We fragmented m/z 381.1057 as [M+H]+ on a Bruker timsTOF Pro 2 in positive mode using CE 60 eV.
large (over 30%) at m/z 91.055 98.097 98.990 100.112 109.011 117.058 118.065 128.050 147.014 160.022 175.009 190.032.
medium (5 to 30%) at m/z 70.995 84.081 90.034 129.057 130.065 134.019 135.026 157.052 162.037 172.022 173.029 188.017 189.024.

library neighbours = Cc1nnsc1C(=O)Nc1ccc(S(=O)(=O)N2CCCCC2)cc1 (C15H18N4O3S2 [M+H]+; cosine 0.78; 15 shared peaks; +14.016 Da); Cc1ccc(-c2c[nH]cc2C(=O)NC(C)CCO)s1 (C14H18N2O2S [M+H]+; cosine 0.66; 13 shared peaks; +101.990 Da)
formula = C16H20N4O3S2
diagnostic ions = 84.081 = tetrahydropyridinium (piperidine type)
smiles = Cc1nnsc1C(=O)Nc1ccc(S(=O)(=O)N2CCC(C)CC2)cc1
name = 4-methyl-N-{4-[(4-methylpiperidin-1-yl)sulfonyl]phenyl}-1,2,3-thiadiazole-5-carboxamide
